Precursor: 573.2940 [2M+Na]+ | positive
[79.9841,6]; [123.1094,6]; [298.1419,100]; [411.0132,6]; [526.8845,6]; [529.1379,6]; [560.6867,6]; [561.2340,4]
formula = C16H21NO3
fragments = 298.1419 C16H21NNaO3+
name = N-[(2S)-2-hydroxybutyl]-3,4,7-trimethyl-1-benzofuran-2-carboxamide
smiles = CCC(O)CNC(=O)c1oc2c(C)ccc(C)c2c1C
instrument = Bruker timsTOF Pro 2
collision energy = 60 eV
ccs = 232.5
